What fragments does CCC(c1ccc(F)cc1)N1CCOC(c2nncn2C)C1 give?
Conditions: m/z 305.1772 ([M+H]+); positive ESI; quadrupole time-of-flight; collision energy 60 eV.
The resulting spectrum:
<peaks>
83.029 [8.6]
84.056 [22.1] = C3H6N3+
86.060 [6.4] = C4H8NO+
96.056 [5.1] = C4H6N3+
98.072 [4.2] = C4H8N3+
109.046 [100.0] = C7H6F+
</peaks>
